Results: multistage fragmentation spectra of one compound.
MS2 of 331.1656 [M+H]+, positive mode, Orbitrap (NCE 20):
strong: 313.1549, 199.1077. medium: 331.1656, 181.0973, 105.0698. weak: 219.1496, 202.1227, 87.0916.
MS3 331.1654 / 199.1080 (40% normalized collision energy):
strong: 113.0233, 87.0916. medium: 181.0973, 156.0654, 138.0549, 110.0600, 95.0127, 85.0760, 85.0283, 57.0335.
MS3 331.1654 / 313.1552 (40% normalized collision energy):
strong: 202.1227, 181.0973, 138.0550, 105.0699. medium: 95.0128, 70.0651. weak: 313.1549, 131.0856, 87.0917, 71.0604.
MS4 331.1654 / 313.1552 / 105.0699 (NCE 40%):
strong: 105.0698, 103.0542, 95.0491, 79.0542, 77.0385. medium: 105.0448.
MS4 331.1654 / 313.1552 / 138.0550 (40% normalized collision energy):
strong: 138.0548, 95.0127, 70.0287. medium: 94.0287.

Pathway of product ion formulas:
C18H23N2O4+, minus C9H8O gives C9H15N2O3+
C18H23N2O4+, minus H2O gives C18H21N2O3+, minus C10H12N2O3 gives C8H9+
C18H23N2O4+, minus H2O gives C18H21N2O3+, minus C11H13NO gives C7H8NO2+
Formula: C18H22N2O4
Smiles: Cc1ccc(CC(=O)N2CCN(C(=O)C3CC3C(=O)O)CC2)cc1
